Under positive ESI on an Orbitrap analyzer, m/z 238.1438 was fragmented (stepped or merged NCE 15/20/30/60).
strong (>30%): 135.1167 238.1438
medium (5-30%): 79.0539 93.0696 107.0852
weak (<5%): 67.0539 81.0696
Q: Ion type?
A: [M+H]+
Q: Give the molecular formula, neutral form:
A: C13H19NO3
Q: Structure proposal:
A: O=C(O)CNC(=O)C12CC3CC(CC(C3)C1)C2
